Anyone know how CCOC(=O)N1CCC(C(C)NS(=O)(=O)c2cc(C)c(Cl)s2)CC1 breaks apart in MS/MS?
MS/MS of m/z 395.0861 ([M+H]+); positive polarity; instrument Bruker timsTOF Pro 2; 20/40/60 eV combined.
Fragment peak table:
[87.0000, 6];[95.0860, 9] C7H11+;[96.0817, 9] C6H10N+;[112.1124, 20] C7H14N+;[118.9722, 13] C4H4ClS+;[130.9721, 9] C5H4ClS+;[138.0921, 10] C8H12NO+;[146.9671, 16];[156.1029, 18] C8H14NO2+;[184.1337, 27] C10H18NO2+;[194.9340, 55] C5H4ClO2S2+;[223.9604, 6] C6H7ClNO2S2+;[237.9763, 34] C7H9ClNO2S2+;[306.0389, 37] C12H17ClNO2S2+;[349.0446, 100] C13H18ClN2O3S2+;[395.0872, 5] C15H24ClN2O4S2+
